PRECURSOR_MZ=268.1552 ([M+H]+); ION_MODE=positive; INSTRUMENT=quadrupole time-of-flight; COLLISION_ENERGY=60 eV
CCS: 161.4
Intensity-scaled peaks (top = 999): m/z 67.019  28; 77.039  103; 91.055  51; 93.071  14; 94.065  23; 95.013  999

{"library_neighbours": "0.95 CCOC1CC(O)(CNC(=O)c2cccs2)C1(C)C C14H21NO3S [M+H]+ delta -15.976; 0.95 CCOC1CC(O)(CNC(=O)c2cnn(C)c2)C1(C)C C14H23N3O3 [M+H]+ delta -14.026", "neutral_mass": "267.1471", "candidate_formulas": "C15H17N5 (-1.8 ppm), C14H21NO4 (+3.2 ppm), C12H26FNS2 (-4.3 ppm), C12H18FN5O (-6.0 ppm), C8H22N5O3P (+7.1 ppm); 13 CHNOPSFCl formulas within 10 ppm", "formula": "C14H21NO4", "fragments": "95.013 C5H3O2+, 91.055 C7H7+, 77.039 C6H5+", "groups": "amide, alcohol, furan", "smiles": "CCOC1CC(O)(CNC(=O)c2ccoc2)C1(C)C"}
